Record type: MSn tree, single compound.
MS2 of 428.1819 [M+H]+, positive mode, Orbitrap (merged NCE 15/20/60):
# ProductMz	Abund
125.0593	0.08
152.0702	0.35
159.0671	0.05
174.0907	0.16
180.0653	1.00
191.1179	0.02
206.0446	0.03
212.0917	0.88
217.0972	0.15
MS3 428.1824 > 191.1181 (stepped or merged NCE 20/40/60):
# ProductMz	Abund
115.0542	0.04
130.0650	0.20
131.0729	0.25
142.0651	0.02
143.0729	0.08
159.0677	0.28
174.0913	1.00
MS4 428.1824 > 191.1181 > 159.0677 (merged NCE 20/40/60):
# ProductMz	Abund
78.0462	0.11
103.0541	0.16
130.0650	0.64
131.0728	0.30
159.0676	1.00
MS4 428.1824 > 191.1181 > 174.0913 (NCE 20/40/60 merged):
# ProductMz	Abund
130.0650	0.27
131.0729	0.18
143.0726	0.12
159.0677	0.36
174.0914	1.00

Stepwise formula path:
C22H26N3O6+ -(C11H11NO5)-> C11H15N2O+ -(CH6N)-> C10H9NO+
C22H26N3O6+ -(C11H11NO5)-> C11H15N2O+ -(H3N)-> C11H12NO+
Identify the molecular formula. C22H25N3O6
Which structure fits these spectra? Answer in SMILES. COC(=O)c1cc(OC)c(OC)cc1NC(=O)NCCc1c[nH]c2ccc(OC)cc12
Which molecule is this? methyl 4,5-dimethoxy-2-({[2-(5-methoxy-1H-indol-3-yl)ethyl]carbamoyl}amino)benzoate
